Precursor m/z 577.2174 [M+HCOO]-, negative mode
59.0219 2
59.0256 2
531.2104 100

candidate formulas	C42H28 (+0.2 ppm), C29H35F2O5P (+0.3 ppm), C29H27F3N6O (-1.2 ppm), C21H40ClF2N4O3PS (-4.4 ppm); 200 CHNOPSFCl formulas within 5 ppm
formula	C29H27F3N6O
neutral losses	CH2O2 (formic acid from the adduct) to 531.2104
smiles	Cc1ccc(C(=O)Nc2ccc(CN3CCN(C)CC3)c(C(F)(F)F)c2)cc1C#Cc1cnc2[nH]ncc2c1
instrument	Orbitrap ID-X
collision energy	NCE 20
